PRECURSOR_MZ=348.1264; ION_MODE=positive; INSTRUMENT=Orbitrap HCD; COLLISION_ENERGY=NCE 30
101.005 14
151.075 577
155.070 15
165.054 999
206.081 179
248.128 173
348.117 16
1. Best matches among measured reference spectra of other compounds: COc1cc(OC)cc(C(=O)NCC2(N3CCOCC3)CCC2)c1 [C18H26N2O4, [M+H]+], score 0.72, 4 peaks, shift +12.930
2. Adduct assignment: [M+H]+
3. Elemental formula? C18H21NO4S
4. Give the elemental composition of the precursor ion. C18H22NO4S+
5. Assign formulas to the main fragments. 248.128 C14H18NO3+; 206.081 C11H12NO3+; 165.054 C9H9O3+
6. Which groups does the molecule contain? amide, methoxy, benzene ring, piperidine, thiophene
7. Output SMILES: COc1cc(OC)cc(C(=O)N2CCC(Oc3ccsc3)CC2)c1
